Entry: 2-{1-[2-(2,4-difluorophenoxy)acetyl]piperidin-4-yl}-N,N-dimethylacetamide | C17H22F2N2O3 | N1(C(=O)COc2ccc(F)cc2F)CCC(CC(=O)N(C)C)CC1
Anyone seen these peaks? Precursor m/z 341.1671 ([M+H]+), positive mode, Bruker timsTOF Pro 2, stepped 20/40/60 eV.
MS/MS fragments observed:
large (> 30 %): 341.1679 [C17H23F2N2O3+]
medium (5–30 %): 72.0447 [C3H6NO+], 82.0654 [C5H8N+], 84.0811 [C5H10N+], 95.0735 [C6H9N+], 98.0972 [C6H12N+], 113.0202 [C6H3F2+], 115.0359 [C6H5F2+], 126.0921 [C7H12NO+], 140.1078 [C8H14NO+], 143.0311 [C7H5F2O+], 169.1343 [C9H17N2O+], 268.1146 [C14H16F2NO2+], 296.1097 [C15H16F2NO3+]
small (≤ 5 %): 96.0811 [C6H10N+], 252.0833 [C13H12F2NO2+]
Collision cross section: 178.6
